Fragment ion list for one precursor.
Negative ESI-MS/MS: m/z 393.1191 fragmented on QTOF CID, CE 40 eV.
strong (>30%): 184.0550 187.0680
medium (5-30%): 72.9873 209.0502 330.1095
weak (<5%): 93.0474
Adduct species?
[M-H]-
What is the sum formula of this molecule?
C18H20F2N4O2S
What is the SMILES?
O=C(Nc1nnc(C2CCOCC2)s1)NC1(c2ccc(F)cc2F)CCC1
